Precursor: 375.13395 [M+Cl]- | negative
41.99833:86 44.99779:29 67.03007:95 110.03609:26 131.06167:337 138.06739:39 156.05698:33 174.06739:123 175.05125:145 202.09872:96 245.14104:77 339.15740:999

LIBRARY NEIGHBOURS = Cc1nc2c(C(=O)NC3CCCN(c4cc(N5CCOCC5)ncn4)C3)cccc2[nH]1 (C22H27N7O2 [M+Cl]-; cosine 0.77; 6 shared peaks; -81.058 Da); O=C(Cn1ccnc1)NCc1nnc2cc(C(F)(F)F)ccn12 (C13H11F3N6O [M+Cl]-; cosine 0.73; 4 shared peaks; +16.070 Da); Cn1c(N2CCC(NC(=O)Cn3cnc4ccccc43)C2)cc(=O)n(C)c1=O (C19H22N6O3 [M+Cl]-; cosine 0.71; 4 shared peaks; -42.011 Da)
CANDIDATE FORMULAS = C17H20N6O2 (-0.7 ppm), C16H30ClFO2S (+1.9 ppm), C12H20F4N6O (+3.2 ppm), C14H21FN6O3 (-4.0 ppm); 24 CHNOPSFCl formulas within 5 ppm
FORMULA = C17H20N6O2
FRAGMENTS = 339.15740 C17H19N6O2-, 202.09872 C11H12N3O-, 174.06739 C9H8N3O-, 131.06167 C8H7N2-, 67.03007 C3H3N2-
SMILES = CCN(CCNC(=O)c1ccn[nH]1)C(=O)c1cc(C)cc2cn[nH]c12
INSTRUMENT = Orbitrap ID-X, MSn scans merged into one pseudo-MS2
COLLISION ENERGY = merged NCE 15/20/40/60
